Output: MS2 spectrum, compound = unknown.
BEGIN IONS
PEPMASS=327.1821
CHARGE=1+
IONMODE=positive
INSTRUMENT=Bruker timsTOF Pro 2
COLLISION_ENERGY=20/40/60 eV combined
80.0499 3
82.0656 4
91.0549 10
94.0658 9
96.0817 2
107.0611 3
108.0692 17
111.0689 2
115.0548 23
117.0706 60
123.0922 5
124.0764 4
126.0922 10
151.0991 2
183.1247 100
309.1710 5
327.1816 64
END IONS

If [M+H]+ is correct, the neutral compound is 327.1821 - 1.0073 = 326.1748 Da.
The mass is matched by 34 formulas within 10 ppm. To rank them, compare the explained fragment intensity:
C18H22N4O2 +1.7 ppm, 100%
C11H19FN10O +6.4 ppm, 100%
C15H23FN4O3 -1.8 ppm, 98%
C15H26N4O2S -8.7 ppm, 98%
C14H18N10 +9.9 ppm, 92%
Rather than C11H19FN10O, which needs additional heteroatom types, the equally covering C18H22N4O2 is selected (+1.7 ppm, RDBE 10).
Can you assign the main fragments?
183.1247 C8H15N4O+, loss of C10H8O
126.0922 C7H12NO+, loss of C11H11N3O
117.0706 C9H9+, loss of C9H14N4O2
115.0548 C9H7+, loss of C9H16N4O2
108.0692 C6H8N2+, loss of C12H15N2O2
94.0658 C6H8N+, loss of C12H15N3O2
91.0549 C7H7+, loss of C11H16N4O2; benzyl/tropylium
What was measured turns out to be COC1CN(C(=O)C2Cc3ccccc3C2)CC1c1cn(C)nn1, i.e. C18H22N4O2.
